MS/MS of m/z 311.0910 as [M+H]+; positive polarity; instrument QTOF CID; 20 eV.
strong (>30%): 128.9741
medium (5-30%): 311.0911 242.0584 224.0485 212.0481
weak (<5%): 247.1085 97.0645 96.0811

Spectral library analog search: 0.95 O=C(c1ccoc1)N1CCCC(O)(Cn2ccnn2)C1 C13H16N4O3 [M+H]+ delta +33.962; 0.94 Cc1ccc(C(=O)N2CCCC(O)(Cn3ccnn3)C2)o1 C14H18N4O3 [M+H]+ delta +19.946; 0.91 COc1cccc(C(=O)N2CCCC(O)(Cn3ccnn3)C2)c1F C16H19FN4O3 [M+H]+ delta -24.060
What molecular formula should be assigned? C13H15ClN4O3
Elemental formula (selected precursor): C13H16ClN4O3+
Propose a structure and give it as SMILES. C(=O)(c1ccoc1Cl)N1CCCC(O)(Cn2ccnn2)C1
